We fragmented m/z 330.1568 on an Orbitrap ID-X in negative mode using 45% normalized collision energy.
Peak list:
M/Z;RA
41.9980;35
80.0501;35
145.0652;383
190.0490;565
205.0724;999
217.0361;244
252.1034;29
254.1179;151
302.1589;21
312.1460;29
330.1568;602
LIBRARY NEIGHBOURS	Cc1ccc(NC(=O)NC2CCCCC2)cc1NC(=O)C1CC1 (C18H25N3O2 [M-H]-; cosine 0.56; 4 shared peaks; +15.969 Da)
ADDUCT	[M-H]-
CANDIDATE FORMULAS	C16H21N5O3 (-1.1 ppm), C9H27ClN7O2P (-3.5 ppm), C9H26FN7OS2 (+5.0 ppm); 19 CHNOPSFCl formulas within 5 ppm
FORMULA	C16H21N5O3
PRECURSOR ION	C16H20N5O3-
FRAGMENTS	217.0361 C9H5N4O3-, 205.0724 C9H9N4O2-, 190.0490 C8H6N4O2-, 80.0501 C5H6N-, 41.9980 CNO-
GROUPS	amide; secondary amine; pyridine; pyrrolidine; pyrimidine
SMILES	Cn1c(=O)c2cc(NC(=O)CCC3CCNC3)cnc2n(C)c1=O
NAME	N-{1,3-dimethyl-2,4-dioxo-1H,2H,3H,4H-pyrido[2,3-d]pyrimidin-6-yl}-3-(pyrrolidin-3-yl)propanamide
